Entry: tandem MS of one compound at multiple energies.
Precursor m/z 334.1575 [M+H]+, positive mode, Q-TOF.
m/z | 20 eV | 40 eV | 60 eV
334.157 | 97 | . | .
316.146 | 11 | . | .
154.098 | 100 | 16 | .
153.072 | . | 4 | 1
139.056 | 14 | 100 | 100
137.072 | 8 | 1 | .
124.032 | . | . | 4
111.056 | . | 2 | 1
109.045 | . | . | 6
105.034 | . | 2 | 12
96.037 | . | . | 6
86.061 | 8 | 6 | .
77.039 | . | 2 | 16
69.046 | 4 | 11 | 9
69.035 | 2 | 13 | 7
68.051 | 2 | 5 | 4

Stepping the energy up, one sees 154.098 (C7H12N3O+) lose its lead to 139.056 (C8H8FO+).
Based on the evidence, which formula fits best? C17H20FN3O3. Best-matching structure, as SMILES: COc1ccc(CCC(=O)NC2CC(O)C2n2cccn2)cc1F.
